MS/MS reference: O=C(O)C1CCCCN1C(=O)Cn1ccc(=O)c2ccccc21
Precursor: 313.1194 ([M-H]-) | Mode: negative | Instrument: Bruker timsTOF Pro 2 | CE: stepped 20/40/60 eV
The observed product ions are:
184.0407 <100.0>
128.0719 <37.8>
144.0461 <36.3>
269.1292 <35.5>
313.1192 <32.3>
295.1097 <11.5>
128.0516 <5.9>
158.0614 <3.7>
Ion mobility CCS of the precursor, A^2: 175.8
